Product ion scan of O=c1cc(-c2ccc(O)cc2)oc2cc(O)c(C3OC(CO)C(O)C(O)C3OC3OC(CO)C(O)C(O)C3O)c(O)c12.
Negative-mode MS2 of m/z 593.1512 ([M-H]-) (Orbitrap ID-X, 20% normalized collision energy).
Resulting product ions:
msms <- data.frame(mz = c(593.151, 413.087, 293.045, 89.024, 101.024, 59.013, 119.034, 71.013),
  rel_int = c(100, 59, 22, 10, 8, 7, 7, 5))
